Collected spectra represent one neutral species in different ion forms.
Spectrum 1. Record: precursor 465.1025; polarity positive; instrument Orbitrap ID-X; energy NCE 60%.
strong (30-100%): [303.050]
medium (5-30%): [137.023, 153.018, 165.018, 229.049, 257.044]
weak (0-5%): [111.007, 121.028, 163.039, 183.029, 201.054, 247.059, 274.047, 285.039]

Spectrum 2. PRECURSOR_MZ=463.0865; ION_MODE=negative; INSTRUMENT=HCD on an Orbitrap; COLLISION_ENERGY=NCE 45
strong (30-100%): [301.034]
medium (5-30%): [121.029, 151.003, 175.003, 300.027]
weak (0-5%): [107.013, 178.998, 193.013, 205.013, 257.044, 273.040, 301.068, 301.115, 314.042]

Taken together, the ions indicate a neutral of 464.0952 from 465.1025 as [M+H]+, 464.0938 from 463.0865 as [M-H]-.
Q: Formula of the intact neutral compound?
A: C21H20O12
Q: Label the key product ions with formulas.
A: from the [M+H]+ precursor, 303.050 C15H11O7+, 285.039 C15H9O6+, 257.044 C14H9O5+, 165.018 C8H5O4+, 153.018 C7H5O4+
Q: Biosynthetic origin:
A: Shikimates and Phenylpropanoids > Flavonoids > Flavonols
Q: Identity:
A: Quercimeritrin
Q: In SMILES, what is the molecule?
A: O=c1c(O)c(-c2ccc(O)c(O)c2)oc2cc(OC3OC(CO)C(O)C(O)C3O)cc(O)c12
